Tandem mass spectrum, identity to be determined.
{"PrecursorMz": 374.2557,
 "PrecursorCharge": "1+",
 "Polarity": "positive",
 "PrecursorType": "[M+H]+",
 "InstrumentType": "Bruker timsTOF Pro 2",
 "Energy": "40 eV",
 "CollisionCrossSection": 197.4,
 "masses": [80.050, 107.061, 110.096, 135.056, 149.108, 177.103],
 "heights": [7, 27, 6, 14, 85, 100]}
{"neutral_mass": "373.2478", "fragments": "177.103 C10H13N2O+, 149.108 C9H13N2+, 135.056 C7H7N2O+, 110.096 C7H12N+, 107.061 C6H7N2+, 80.050 C5H6N+", "formula": "C20H31N5O2", "groups": "amide, tertiary amine, piperidine, pyrrolidine, pyrazole", "smiles": "CCCn1ncc(C(=O)N2CCC(N3CCCC3C(N)=O)CC2)c1C1CC1", "name": "1-[1-(5-cyclopropyl-1-propyl-1H-pyrazole-4-carbonyl)piperidin-4-yl]pyrrolidine-2-carboxamide"}
